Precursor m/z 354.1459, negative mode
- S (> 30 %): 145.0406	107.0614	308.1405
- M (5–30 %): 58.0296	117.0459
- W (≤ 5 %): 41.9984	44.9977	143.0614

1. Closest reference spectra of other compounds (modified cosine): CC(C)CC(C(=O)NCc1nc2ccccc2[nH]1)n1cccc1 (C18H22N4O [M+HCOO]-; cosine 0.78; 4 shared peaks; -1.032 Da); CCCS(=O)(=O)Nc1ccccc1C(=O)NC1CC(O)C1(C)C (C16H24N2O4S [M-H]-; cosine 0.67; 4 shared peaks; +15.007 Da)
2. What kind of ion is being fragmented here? [M+HCOO]-
3. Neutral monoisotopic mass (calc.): 309.1477
4. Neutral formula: C18H19N3O2
5. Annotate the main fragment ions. 308.1405 C18H18N3O2-; 145.0406 C8H5N2O-; 117.0459 C7H5N2-; 107.0614 C6H7N2-; 58.0296 C2H4NO-
6. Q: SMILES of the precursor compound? O=C(CC1Nc2ccccc2NC1=O)NCCc1ccccc1
7. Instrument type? Orbitrap ID-X, MSn scans merged into one pseudo-MS2
8. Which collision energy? stepped or merged NCE 15/20/40/60
